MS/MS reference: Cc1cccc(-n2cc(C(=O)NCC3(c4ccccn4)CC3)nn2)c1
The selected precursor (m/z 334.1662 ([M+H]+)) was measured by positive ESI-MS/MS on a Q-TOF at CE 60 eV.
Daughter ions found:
> 30 %	117.0579
5–30 %	132.0815, 130.0657, 90.0471
≤ 5 %	91.0546, 89.0393
